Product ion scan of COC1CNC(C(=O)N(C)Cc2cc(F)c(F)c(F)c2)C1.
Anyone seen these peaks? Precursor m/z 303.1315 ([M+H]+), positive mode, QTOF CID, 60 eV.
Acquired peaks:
- intense, >30%: 145.027 [C7H4F3+] / 100.076 [C5H10NO+] / 68.050 [C4H6N+]
- moderate, 5-30%: 125.020 / 119.011
- faint, <5%: 95.030 [C6H4F+]
